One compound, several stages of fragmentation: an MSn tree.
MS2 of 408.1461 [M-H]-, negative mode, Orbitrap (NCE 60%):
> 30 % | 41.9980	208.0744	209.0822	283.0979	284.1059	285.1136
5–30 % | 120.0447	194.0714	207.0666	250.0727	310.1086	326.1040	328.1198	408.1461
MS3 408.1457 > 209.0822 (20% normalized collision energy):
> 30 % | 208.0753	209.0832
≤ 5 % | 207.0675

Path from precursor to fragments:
C24H18N5O2- -(C12H9NO2)-> C12H9N4-
Empirical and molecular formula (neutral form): C24H19N5O2
Best-matching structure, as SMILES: O=C(NCc1ccco1)c1cccc(Nc2c(-c3ccccc3)nc3cnccn23)c1
Library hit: N-[(FURAN-2-YL)METHYL]-3-({2-PHENYLIMIDAZO[1,2-A]PYRAZIN-3-YL}AMINO)BENZAMIDE
